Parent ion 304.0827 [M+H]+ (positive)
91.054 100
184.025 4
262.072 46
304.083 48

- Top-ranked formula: C16H17NOS2
- Fragment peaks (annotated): 262.072 C14H16NS2+; 184.025 C8H10NS2+; 91.054 C7H7+
- Determine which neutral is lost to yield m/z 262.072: C2H2O
- Resolved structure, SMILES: CSc1cc(C)n(Cc2ccccc2)c(=S)c1C(C)=O
- Title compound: 1-[1-benzyl-6-methyl-4-(methylsulfanyl)-2-thioxo-1,2-dihydro-3-pyridinyl]ethanone
- Instrument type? Orbitrap ID-X
- Which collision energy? 20% (normalized)
